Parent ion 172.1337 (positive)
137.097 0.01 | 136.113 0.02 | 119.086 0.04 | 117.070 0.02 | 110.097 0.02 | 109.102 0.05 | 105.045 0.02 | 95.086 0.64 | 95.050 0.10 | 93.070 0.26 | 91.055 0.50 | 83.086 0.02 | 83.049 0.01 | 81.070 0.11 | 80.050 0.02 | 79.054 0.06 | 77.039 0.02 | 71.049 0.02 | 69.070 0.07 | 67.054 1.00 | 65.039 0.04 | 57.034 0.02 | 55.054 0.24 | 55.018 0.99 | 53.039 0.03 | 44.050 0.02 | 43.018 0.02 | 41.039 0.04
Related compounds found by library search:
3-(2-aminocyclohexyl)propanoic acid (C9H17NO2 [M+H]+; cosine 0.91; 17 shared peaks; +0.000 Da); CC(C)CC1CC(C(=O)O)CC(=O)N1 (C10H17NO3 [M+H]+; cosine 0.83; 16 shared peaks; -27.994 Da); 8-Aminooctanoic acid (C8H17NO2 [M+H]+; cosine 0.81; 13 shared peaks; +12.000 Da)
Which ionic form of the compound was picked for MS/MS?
[M+H]+
If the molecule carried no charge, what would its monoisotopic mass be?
171.1259
Give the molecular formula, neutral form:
C9H17NO2
Compound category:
Carboxylic acids and derivatives / Amino acids, peptides, and analogues
Can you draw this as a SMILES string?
NCC1(CC(=O)O)CCCCC1
Name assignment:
gabapentin
Instrument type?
Orbitrap ID-X
CE:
NCE 60%
